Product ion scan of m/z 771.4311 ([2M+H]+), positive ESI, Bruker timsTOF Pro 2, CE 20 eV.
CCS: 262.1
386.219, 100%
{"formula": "C20H27N5O3"}
